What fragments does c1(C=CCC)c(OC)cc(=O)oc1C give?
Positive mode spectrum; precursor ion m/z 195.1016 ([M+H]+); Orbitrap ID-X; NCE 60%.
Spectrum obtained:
peaks <- data.frame(x = c(91.054, 68.997, 79.054, 115.054, 43.018, 55.054, 95.049, 77.038),
  abundance = c(100, 44, 29, 27, 22, 21, 21, 20))
